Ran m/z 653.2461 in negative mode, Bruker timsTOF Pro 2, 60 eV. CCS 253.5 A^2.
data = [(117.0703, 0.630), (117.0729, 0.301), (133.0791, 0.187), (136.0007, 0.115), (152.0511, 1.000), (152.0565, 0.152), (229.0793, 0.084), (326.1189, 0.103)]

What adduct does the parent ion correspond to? [2M-H]-
Computed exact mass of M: 327.1271
Elemental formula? C19H18FNO3
Give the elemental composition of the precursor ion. C38H35F2N2O6-
Annotation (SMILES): Cc1c(F)cccc1C(=O)N1CC(C(=O)O)C(c2ccccc2)C1
